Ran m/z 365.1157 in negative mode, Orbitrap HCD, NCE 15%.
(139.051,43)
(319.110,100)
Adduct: [M+HCOO]-
Neutral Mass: 320.1172
Formula: C16H17FN2O4
Fragments: 319.110 C16H16FN2O4-
Smiles: COC(=O)C1C(c2cccc(F)c2)c2c([nH][nH]c2=O)CC1(C)O
Name: methyl 4-(3-fluorophenyl)-3,6-dihydroxy-6-methyl-4,5,6,7-tetrahydro-1H-indazole-5-carboxylate
